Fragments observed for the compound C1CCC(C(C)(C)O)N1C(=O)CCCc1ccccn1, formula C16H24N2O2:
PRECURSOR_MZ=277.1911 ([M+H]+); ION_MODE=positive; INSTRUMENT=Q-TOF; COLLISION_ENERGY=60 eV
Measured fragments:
120.0818(100) C8H10N+ / 92.0504(50) C6H6N+ / 78.0347(11) C5H4N+ / 112.1129(10) C7H14N+ / 118.0652(5) C8H8N+ / 65.0389(3) C5H5+ / 96.0816(3) C6H10N+ / 106.0661(3) C7H8N+
CCS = 164.9
